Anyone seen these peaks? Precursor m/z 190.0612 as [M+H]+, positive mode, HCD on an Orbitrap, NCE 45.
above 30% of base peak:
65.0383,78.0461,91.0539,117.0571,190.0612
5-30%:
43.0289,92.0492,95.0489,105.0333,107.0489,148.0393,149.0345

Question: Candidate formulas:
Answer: C9H7N3O2 (+0.5 ppm), C6H11ClF3N (+3.8 ppm), C4H10F3N3S (-4.4 ppm)
Question: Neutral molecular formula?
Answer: C9H7N3O2
Question: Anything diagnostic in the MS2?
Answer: 105.0333 = benzoyl
Question: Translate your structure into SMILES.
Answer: O=C(O)c1ccc(-n2ccnn2)cc1
